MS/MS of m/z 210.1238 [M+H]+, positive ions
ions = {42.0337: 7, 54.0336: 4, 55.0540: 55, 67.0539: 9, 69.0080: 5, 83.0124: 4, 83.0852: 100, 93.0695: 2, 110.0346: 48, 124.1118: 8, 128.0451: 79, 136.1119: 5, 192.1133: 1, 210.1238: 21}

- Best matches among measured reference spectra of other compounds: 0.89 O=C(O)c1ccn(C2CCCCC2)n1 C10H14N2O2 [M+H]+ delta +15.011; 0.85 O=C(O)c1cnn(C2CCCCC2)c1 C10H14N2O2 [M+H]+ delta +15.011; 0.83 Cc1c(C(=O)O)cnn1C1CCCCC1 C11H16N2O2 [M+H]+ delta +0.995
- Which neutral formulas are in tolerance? C10H15N3O2 (+0.5 ppm), C5H16ClN7 (+4.6 ppm)
- Which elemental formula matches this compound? C10H15N3O2
- Mass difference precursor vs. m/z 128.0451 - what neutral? C6H10
- Structure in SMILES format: Cc1c(C(=O)O)nnn1CC1CCCC1
- Instrument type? Orbitrap ID-X
- Energy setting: NCE 30%
